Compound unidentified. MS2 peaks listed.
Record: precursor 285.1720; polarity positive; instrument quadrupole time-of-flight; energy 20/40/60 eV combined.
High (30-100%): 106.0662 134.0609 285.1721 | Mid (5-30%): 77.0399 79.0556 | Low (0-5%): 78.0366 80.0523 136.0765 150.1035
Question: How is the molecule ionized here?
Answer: [M+H]+
Question: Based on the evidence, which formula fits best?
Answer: C16H20N4O
Question: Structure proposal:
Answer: CCc1cncc(C(=O)N2CCCC(c3ccn[nH]3)C2)c1
